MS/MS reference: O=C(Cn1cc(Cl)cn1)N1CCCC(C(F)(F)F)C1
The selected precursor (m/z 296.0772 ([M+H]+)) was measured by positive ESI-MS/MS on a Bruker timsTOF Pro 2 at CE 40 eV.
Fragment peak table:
Large (> 30 %):
115.0061 [C4H4ClN2+]	152.0688 [C6H9F3N+]	166.0845 [C7H11F3N+]
Medium (5–30 %):
87.9957	154.0843 [C6H11F3N+]
Small (≤ 5 %):
79.0301	124.0372 [C4H5F3N+]
